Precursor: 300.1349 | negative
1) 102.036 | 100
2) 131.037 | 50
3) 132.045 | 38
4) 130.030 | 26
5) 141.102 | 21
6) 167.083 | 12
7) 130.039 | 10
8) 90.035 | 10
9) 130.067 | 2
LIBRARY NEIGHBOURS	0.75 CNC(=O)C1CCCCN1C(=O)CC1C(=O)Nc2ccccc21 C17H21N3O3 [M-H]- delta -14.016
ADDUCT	[M-H]-
NEUTRAL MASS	301.1426
CANDIDATE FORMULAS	C12H23F3NO2P (+1.1 ppm), C11H20ClN7O (+1.3 ppm), C16H19N3O3 (-1.5 ppm), C14H24NO4P (-7.0 ppm), C8H24ClN7OS (-9.9 ppm); 29 CHNOPSFCl formulas within 10 ppm
FORMULA	C16H19N3O3
PRECURSOR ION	C16H18N3O3-
SMILES	CC1CCC(C(N)=O)CN1C(=O)COc1ccc(C#N)cc1
INSTRUMENT	Bruker timsTOF Pro 2
COLLISION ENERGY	40 eV
CCS	171.0
